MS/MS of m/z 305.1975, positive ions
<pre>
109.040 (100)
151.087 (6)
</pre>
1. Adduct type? [M+H]+
2. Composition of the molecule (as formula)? C16H24N4O2
3. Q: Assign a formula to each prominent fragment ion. 151.087 C8H11N2O+; 109.040 C5H5N2O+
4. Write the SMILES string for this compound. Cc1cc(C(=O)N2CC3CCCC3C2C(N)=O)nn1C(C)C
5. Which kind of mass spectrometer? Bruker timsTOF Pro 2
6. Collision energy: 60 eV
7. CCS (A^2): 173.8
